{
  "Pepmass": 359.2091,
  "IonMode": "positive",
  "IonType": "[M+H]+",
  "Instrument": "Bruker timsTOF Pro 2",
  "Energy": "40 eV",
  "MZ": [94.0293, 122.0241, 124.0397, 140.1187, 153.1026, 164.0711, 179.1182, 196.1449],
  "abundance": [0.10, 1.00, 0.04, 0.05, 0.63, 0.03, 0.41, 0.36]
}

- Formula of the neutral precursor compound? C19H26N4O3
- Tentative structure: c1(C2CCCN(C(=O)c3cccnc3OC(C)C)C2C)nnc(CC)o1
- Substance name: 3-[(2S,3S)-3-(5-ethyl-1,3,4-oxadiazol-2-yl)-2-methylpiperidine-1-carbonyl]-2-(propan-2-yloxy)pyridine
